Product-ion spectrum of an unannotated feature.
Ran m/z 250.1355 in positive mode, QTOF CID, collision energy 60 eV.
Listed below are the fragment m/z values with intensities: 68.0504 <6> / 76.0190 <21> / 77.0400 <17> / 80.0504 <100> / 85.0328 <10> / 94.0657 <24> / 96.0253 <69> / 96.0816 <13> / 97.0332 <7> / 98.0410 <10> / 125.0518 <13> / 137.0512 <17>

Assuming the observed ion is [M+H]+, M is 250.1355 - 1.0073 = 249.1282 Da.
Mass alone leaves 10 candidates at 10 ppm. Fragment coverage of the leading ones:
C13H16FN3O +1.9 ppm, 100%
C11H21FNO2P -4.7 ppm, 65%
C6H13F2N9 +8.1 ppm, 93%
C8H19N5O2S +9.1 ppm, 81%
Highest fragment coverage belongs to C13H16FN3O, which deviates by +1.9 ppm and has RDBE 7.
Consistent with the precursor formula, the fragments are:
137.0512 C7H6FN2+, loss of C6H11NO
125.0518 C6H6FN2+, loss of C7H11NO
98.0410 C5H5FN+, loss of C8H12N2O
97.0332 C5H4FN+, loss of C8H13N2O
96.0816 C6H10N+, loss of C7H7FN2O
96.0253 C5H3FN+, loss of C8H14N2O
68.0504 C4H6N+, loss of C9H11FN2O
Spectrum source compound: Cc1noc(C)c1C(C)CNc1ccc(F)cn1, C13H16FN3O.
